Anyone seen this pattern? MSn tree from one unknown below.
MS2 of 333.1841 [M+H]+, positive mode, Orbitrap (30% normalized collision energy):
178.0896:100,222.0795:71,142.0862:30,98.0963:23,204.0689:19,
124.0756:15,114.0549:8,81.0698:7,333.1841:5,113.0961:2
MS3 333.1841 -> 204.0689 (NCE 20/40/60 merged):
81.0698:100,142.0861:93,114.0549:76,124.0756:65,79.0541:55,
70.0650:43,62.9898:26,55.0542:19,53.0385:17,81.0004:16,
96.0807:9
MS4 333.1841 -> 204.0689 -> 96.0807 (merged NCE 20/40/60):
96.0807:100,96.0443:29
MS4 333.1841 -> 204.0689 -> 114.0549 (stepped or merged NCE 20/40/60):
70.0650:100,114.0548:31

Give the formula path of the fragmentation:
C15H29N2O4S+ -(C7H15NO)-> C8H14NO3S+ -(C2H4O3S)-> C6H10N+
{"formula": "C15H28N2O4S", "smiles": "CS(=O)(=O)C1CCCN(C(=O)NCCC2CCOCC2)CC1"}
